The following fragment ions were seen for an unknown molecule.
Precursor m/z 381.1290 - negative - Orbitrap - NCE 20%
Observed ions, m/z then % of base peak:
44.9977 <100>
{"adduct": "[M+HCOO]-", "precursor_ion": "C16H16F3N6O2-", "formula": "C15H15F3N6", "rdbe": "10", "smiles": "c1c(-c2cccc(NC)c2)nnn1Cc1cc(C(F)(F)F)nn1C"}
